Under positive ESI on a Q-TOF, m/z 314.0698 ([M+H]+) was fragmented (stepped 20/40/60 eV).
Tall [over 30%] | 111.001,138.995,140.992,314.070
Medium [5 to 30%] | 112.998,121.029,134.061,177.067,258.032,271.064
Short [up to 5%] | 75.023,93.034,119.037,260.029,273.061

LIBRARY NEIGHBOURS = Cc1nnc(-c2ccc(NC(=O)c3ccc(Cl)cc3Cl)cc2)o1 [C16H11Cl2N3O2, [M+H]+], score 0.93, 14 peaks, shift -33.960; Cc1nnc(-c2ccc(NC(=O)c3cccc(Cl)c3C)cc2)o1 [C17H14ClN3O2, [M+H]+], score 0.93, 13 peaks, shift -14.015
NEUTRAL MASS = 313.0618
FORMULA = C16H12ClN3O2
SMILES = Cc1nnc(-c2ccc(NC(=O)c3ccc(Cl)cc3)cc2)o1
